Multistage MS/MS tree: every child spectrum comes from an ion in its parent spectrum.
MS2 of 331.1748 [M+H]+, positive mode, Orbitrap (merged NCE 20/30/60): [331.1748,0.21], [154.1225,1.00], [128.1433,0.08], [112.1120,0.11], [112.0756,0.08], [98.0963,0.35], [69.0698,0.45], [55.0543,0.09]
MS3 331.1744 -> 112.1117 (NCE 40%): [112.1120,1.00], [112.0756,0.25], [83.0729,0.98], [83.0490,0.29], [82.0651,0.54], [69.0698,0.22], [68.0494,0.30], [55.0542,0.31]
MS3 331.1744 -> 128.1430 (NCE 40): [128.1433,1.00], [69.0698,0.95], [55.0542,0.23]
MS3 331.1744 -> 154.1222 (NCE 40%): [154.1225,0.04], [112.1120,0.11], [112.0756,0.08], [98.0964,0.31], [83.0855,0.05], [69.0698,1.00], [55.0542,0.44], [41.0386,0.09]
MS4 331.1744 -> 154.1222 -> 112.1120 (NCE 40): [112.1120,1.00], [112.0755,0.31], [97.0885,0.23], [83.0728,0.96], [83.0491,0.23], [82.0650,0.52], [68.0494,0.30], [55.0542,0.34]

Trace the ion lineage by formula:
C15H22F3N4O+ -(C8H8F3N3O)-> C7H14N+
C15H22F3N4O+ -(C7H4F3N3O)-> C8H18N+
C15H22F3N4O+ -(C6H6F3N3)-> C9H16NO+ -(C2H2O)-> C7H14N+
{"formula": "C15H21F3N4O", "smiles": "CC1CCN(C(=O)NCc2nccc(C(F)(F)F)n2)CC1(C)C"}
